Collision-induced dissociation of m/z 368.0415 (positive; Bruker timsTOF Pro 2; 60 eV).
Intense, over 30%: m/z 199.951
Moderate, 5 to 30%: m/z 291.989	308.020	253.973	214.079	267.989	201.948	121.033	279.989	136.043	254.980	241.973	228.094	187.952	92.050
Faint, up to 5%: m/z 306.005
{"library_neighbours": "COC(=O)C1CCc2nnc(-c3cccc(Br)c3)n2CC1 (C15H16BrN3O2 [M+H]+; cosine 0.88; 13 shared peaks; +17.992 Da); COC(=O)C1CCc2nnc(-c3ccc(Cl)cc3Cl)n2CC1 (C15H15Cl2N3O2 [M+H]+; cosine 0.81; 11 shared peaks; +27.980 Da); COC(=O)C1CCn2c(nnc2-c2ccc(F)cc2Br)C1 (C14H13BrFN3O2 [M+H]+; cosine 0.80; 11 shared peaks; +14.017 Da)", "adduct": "[M+H]+", "formula": "C15H15BrFN3O2", "fragments": "308.020 C13H12BrFN3+; 291.989 C12H8BrFN3+; 267.989 C10H8BrFN3+; 253.973 C9H6BrFN3+; 214.079 C12H9FN3+", "smiles": "COC(=O)C1CCc2nnc(-c3ccc(F)cc3Br)n2CC1"}
